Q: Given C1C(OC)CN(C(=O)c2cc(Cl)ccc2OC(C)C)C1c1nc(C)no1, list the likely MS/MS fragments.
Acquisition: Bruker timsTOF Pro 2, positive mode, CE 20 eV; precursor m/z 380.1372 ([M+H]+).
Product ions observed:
380.138 125 C18H23ClN3O4+
338.091 372 C15H17ClN3O4+
254.059 22 C12H13ClNO3+
197.037 999 C10H10ClO2+
184.109 775 C8H14N3O2+
179.027 129 C10H8ClO+
154.990 291 C7H4ClO2+
100.076 173 C5H10NO+
